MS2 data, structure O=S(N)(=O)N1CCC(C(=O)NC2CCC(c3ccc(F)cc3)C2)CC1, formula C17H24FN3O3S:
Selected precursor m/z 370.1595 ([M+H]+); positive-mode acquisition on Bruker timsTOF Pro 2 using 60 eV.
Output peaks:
# big peaks
82.065 [C5H8N+]; 84.081 [C5H10N+]; 109.045 [C7H6F+]
# mid-size peaks
80.049 [C5H6N+]; 109.007 [CH5N2O2S+]; 112.077 [C6H10NO+]; 163.054
# small peaks
67.042 [C4H5N+]; 83.029; 94.065 [C6H8N+]; 135.060 [C9H8F+]; 163.090
CCS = 194.9
